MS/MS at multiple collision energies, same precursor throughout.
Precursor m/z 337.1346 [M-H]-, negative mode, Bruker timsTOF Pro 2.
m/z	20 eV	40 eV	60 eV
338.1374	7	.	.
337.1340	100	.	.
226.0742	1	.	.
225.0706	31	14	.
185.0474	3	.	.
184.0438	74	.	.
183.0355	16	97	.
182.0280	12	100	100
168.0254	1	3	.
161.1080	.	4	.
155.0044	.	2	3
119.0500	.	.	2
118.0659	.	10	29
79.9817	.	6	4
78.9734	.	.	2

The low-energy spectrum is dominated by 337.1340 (C15H21N4O3S-), the high-energy spectrum by 182.0280 (C8H8NO2S-).
fragments	225.0706 C10H13N2O2S-, 184.0438 C8H10NO2S-, 182.0280 C8H8NO2S-
formula	C15H22N4O3S
smiles	CCCc1noc(CN(C)C(C)c2cccc(S(N)(=O)=O)c2)n1
